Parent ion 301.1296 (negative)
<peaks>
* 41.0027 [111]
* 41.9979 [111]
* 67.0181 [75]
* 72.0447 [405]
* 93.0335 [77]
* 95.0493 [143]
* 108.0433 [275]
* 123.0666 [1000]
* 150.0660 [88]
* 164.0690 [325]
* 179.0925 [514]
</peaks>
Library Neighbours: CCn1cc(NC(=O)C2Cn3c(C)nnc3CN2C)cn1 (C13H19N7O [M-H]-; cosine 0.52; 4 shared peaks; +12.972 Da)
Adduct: [M-H]-
Formula: C15H18N4O3
Precursor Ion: C15H17N4O3-
Smiles: c1(NC(=O)c2cc(C)oc2C)nn(C)c2c1CC(C)C(=O)N2
Instrument: Orbitrap ID-X
Collision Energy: NCE 60
